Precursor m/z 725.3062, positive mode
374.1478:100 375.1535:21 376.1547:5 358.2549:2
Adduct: [2M+Na]+
Formula: C20H21N3O3
Fragments: 374.1478 C20H21N3NaO3+
Instrument: Bruker timsTOF Pro 2
Collision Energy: 60 eV
Ccs: 251.9
